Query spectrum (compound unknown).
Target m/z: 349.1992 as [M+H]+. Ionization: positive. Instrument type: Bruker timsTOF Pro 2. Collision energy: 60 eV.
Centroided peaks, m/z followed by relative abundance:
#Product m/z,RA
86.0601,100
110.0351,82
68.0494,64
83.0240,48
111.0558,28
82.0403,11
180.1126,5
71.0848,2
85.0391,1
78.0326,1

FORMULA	C16H24N6O3
SMILES	Cc1noc(C2CC(O)CN2C(=O)Nc2ccn(CCC(C)C)n2)n1
